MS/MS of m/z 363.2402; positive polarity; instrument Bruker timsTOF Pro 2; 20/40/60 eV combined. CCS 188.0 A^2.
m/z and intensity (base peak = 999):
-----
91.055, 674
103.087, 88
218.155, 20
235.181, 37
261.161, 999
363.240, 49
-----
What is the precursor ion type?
[M+H]+
Proposed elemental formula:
C19H30N4O3
Structure, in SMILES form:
CCNC(=O)CNC(=O)NC(CC)C1CN(Cc2ccccc2)CCO1
